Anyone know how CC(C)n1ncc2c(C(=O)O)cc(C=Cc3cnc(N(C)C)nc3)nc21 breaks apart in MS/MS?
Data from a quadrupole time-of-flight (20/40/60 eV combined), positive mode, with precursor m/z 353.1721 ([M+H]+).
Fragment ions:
195.068  3
197.083  5
214.062  3
222.079  4
223.089  4
239.062  9
241.073  18
251.105  5
266.070  13
268.086  3
295.095  8
311.126  12
323.126  3
353.173  100
